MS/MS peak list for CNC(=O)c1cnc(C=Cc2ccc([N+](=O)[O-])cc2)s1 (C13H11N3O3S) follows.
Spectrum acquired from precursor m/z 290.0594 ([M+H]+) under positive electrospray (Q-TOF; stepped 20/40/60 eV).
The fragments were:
128.0500(18.3)
174.0376(16.2)
186.0379(83.2)
187.0444(51.7)
233.0382(14.4)
244.0663(27.3)
290.0601(100.0)
Collision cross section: 172.4
